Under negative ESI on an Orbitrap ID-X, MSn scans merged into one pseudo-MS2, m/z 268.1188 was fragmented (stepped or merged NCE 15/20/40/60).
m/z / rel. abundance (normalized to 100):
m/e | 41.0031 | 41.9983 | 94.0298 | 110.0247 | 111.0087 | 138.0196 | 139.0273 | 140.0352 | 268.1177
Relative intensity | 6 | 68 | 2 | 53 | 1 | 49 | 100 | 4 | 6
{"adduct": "[M-H]-", "formula": "C13H19NO5", "class": "Pyridines and derivatives / Hydropyridines", "smiles": "COC(O)(CC(C)C)C1Oc2cc(C)[nH]c(=O)c2O1"}
